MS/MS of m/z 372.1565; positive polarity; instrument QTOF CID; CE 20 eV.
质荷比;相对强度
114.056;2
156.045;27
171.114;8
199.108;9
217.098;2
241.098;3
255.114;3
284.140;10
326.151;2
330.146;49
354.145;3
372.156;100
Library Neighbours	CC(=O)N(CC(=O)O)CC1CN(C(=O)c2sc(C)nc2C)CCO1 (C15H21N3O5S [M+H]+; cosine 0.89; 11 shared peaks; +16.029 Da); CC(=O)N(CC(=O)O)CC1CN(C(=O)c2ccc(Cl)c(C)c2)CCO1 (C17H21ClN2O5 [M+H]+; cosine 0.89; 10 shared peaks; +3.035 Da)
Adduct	[M+H]+
Neutral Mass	371.1481
Candidate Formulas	C14H24F3N3O3S (+0.5 ppm), C20H25N3S2 (+0.6 ppm), C19H21N3O5 (+3.0 ppm), C17H23F2N3O2S (+3.6 ppm), C16H25ClF3NO3 (+4.6 ppm); 77 CHNOPSFCl formulas within 10 ppm
Formula	C19H21N3O5
Precursor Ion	C19H22N3O5+
Smiles	CC(=O)N(CC(=O)O)CC1CN(C(=O)c2ccc3ncccc3c2)CCO1
